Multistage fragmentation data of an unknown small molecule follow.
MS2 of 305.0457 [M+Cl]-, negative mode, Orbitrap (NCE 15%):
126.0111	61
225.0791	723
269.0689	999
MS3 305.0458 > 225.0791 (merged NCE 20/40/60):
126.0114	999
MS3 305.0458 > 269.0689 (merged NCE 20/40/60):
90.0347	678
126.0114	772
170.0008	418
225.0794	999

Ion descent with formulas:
C12H15Cl2N2O3- -(CHClO2)-> C11H14ClN2O-
C12H15Cl2N2O3- -(ClH)-> C12H14ClN2O3-
1. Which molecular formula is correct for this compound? C12H15ClN2O3
2. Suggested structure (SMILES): c1(Cl)ccc(NC(=O)NC(C)(C)C)cc1C(=O)O
3. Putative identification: 5-[(tert-butylcarbamoyl)amino]-2-chlorobenzoic acid
